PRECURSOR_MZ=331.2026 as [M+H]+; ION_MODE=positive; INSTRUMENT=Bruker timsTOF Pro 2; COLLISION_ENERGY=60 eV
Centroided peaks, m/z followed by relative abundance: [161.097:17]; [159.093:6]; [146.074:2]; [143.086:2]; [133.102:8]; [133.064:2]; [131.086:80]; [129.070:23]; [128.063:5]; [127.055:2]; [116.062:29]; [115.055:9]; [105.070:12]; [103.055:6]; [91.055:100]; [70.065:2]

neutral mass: 330.1943
precursor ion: C19H27N2O3+
diagnostic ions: 91.055 = benzyl/tropylium; 70.065 = pyrrolinium (proline/pyrrolidine immonium)
formula: C19H26N2O3
name: N,N-dimethyl-1-[2-(5,6,7,8-tetrahydronaphthalen-2-yloxy)acetyl]pyrrolidine-2-carboxamide
smiles: CN(C)C(=O)C1CCCN1C(=O)COc1ccc2c(c1)CCCC2
